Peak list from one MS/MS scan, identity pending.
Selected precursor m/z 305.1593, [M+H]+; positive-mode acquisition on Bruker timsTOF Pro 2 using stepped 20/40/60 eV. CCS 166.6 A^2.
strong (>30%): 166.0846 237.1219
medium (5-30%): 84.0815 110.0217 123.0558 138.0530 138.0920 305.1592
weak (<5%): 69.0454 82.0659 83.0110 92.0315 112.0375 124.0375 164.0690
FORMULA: C13H19F3N4O
NAME: 3-(1H-pyrazol-1-yl)-N-[1-(2,2,2-trifluoroethyl)piperidin-3-yl]propanamide
SMILES: O=C(CCn1cccn1)NC1CCCN(CC(F)(F)F)C1
